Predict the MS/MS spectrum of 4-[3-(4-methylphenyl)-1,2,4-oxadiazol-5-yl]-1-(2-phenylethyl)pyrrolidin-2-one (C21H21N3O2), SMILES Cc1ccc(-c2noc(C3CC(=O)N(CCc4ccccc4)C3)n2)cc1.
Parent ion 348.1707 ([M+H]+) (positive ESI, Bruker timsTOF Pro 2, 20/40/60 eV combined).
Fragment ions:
77.0399 7 C6H5+
79.0556 8 C6H7+
91.0553 3 C7H7+
103.0554 10 C8H7+
105.0709 100 C8H9+
117.0711 3 C9H9+
130.0659 2 C9H8N+
133.0771 9 C8H9N2+
134.0975 18 C9H12N+
188.1077 42 C12H14NO+
216.1030 19
348.1718 34 C21H22N3O2+
